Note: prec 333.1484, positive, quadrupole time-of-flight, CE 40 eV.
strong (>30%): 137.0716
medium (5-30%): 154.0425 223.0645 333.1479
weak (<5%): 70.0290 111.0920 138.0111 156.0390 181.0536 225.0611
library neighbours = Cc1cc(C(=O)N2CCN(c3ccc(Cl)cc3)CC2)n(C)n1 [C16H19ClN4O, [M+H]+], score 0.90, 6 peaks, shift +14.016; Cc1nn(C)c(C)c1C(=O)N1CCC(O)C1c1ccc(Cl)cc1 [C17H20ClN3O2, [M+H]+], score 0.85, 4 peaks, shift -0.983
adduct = [M+H]+
formula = C17H21ClN4O
fragments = 223.0645 C11H12ClN2O+, 181.0536 C9H10ClN2+, 154.0425 C8H9ClN+, 137.0716 C7H9N2O+
groups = amide; aniline nitrogen; benzene ring; piperazine; pyrazole; aryl chloride
smiles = CCc1cc(C(=O)N2CCN(c3ccccc3Cl)CC2)n(C)n1
